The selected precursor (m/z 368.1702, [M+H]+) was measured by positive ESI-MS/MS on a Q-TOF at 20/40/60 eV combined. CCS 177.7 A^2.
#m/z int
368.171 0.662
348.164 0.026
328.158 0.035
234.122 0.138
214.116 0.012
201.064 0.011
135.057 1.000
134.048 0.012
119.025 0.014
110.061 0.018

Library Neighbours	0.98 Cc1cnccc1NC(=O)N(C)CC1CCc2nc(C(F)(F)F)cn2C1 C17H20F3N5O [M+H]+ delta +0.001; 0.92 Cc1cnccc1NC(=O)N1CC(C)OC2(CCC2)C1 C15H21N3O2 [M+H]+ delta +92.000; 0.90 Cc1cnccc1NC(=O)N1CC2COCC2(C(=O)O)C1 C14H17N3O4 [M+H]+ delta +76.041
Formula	C17H20F3N5O
Precursor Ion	C17H21F3N5O+
Fragments	328.158 C17H19FN5O+; 234.122 C10H15F3N3+; 135.057 C7H7N2O+
Rdbe	9
Smiles	Cc1cc(NC(=O)N(C)CC2CCc3nc(C(F)(F)F)cn3C2)ccn1
